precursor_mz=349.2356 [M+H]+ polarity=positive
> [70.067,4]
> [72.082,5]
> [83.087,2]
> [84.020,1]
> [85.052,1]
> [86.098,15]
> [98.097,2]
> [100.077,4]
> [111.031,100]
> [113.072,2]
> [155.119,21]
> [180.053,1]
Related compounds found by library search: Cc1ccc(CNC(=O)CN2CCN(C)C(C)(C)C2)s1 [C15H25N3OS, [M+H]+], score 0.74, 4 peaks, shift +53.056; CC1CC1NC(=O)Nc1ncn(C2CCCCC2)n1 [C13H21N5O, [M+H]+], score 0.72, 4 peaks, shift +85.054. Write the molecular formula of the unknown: C17H28N6O2. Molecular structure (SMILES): CCCN1CCCN(C(=O)Nc2ncn(C3CCCCC3)n2)CC1=O. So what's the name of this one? N-(1-cyclohexyl-1H-1,2,4-triazol-3-yl)-3-oxo-4-propyl-1,4-diazepane-1-carboxamide. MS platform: Bruker timsTOF Pro 2. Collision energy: 60 eV. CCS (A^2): 190.1.
